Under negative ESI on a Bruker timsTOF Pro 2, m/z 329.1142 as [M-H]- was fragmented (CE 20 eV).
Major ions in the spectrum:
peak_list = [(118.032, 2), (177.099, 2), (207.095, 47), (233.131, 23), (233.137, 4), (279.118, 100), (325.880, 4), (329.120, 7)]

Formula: C15H20F2N2O2S
Fragments: 279.118 C14H19N2O2S-, 233.131 C13H17N2O2-
Smiles: CSC(C)C(=O)NC1CCN(c2ccccc2OC(F)F)C1
